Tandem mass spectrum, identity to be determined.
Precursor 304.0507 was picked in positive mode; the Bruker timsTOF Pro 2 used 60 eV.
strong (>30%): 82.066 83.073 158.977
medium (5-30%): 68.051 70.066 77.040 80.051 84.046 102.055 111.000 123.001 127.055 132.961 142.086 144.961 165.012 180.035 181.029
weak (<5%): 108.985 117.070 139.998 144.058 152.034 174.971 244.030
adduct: [M+H]+
formula: C13H15Cl2NO3
groups: carboxylic acid, tertiary amine, benzene ring, pyrrolidine, aryl chloride
smiles: O=C(O)CCN1CCC(Oc2ccc(Cl)c(Cl)c2)C1
